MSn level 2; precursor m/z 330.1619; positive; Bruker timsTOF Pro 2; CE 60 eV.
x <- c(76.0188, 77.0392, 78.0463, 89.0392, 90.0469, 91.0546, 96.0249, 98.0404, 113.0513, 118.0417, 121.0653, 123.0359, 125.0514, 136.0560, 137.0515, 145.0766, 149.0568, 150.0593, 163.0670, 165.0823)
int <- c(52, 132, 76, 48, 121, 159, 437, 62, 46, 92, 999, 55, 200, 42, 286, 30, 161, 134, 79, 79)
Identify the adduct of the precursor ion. [M+H]+. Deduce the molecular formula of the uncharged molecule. C18H20FN3O2. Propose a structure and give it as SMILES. COC(=O)c1ccc(CNC2CCN(c3ncccc3F)C2)cc1. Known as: methyl 4-({[1-(3-fluoropyridin-2-yl)pyrrolidin-3-yl]amino}methyl)benzoate.
